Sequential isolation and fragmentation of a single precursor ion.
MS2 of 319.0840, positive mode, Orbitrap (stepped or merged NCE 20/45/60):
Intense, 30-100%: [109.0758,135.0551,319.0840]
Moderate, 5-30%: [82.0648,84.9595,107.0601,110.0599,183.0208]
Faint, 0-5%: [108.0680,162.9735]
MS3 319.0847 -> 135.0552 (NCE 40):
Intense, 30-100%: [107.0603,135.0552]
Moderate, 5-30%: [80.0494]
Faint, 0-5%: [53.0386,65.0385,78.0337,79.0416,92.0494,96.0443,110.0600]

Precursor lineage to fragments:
C16H16ClN2O3+ -(C9H9ClO2)-> C7H7N2O+
Precursor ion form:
[M+H]+
Identify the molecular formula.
C16H15ClN2O3
SMILES:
Cc1ccncc1NC(=O)Cc1cc(Cl)c2c(c1)OCCO2
